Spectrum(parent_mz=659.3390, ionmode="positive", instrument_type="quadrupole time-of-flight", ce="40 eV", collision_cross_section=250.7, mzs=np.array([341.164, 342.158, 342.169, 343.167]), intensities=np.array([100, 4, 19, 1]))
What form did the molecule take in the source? [2M+Na]+. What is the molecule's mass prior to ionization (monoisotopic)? 318.1744. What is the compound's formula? C18H23FN2O2.
